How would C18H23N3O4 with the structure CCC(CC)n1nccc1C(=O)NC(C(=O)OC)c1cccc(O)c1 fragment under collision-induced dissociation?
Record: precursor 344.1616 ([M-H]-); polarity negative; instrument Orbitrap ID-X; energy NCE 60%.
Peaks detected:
- S (above 30% of base peak): 118.0293
- M (5-30%): 67.0296 120.0449 107.0610 41.9981
- W (below 5%): 197.0589 171.0558 198.0665 110.0971 80.0374 92.0249 93.0341 185.0840 146.0241
